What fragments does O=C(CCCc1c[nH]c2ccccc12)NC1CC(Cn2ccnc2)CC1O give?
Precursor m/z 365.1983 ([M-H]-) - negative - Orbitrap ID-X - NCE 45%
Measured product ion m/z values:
67.0297;100 C3H3N2-
116.0505;4 C8H6N-
142.0662;6 C10H8N-
184.0768;7 C12H10NO-
201.1035;41 C12H13N2O-
295.1462;7
297.1619;3 C18H21N2O2-
365.2007;3 C21H25N4O2-
